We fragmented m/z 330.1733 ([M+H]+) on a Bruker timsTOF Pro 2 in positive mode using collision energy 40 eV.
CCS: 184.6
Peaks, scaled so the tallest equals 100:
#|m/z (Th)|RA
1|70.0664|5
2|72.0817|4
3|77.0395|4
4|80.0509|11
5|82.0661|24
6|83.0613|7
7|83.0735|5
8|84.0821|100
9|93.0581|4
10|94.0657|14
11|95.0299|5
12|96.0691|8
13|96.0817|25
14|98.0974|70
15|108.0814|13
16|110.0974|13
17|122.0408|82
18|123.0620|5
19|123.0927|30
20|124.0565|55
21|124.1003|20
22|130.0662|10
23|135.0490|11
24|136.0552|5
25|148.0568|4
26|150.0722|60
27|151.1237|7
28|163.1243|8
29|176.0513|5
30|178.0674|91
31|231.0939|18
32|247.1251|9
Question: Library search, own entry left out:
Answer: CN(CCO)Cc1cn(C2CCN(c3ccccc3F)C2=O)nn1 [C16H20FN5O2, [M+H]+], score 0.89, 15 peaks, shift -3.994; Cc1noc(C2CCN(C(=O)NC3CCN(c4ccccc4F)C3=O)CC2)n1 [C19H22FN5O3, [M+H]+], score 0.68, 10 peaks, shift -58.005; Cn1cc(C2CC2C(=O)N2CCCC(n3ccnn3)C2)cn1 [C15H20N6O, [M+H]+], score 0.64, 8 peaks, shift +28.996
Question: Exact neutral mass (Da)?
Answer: 329.1652
Question: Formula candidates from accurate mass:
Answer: C14H21F2N5O2 (-0.9 ppm), C17H20FN5O (+2.5 ppm), C10H28N5O3PS (+3.0 ppm), C17H23N5S (-4.2 ppm), C11H25ClFN5O3 (+9.2 ppm); 34 CHNOPSFCl formulas within 10 ppm
Question: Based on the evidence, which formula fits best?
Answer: C17H20FN5O
Question: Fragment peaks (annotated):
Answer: 178.0674 C10H9FNO+, 150.0722 C9H9FN+, 136.0552 C8H7FN+, 135.0490 C8H6FN+, 124.0565 C7H7FN+, 122.0408 C7H5FN+, 84.0821 C5H10N+, 82.0661 C5H8N+
Question: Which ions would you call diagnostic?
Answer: 70.0664 = pyrrolinium (proline/pyrrolidine immonium)
Question: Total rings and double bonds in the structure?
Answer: 10
Question: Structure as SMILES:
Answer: O=C1C(n2cc(CN3CCCC3)nn2)CCN1c1ccccc1F
Question: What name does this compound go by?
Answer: 1-(2-fluorophenyl)-3-{4-[(pyrrolidin-1-yl)methyl]-1H-1,2,3-triazol-1-yl}pyrrolidin-2-one
